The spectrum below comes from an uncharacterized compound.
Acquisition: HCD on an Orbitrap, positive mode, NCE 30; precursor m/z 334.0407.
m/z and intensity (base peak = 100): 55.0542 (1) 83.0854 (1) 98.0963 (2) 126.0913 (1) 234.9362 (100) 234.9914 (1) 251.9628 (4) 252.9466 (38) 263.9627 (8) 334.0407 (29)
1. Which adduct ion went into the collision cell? [M+H]+
2. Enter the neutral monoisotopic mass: 333.0338
3. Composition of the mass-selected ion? C11H17IN3O+
4. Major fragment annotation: 263.9627 C6H7IN3O+, 251.9628 C5H7IN3O+, 234.9362 C5H4IN2O+
5. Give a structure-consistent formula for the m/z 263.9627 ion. C6H7IN3O+
6. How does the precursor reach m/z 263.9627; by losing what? C5H10
7. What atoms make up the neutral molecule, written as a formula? C11H16IN3O
8. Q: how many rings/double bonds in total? 5
9. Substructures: amide; piperidine; pyrazole
10. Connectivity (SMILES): CC1CCCCN1C(=O)c1nn(C)cc1I
11. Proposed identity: (4-iodo-1-methyl-1H-pyrazol-3-yl)(2-methylpiperidin-1-yl)methanone
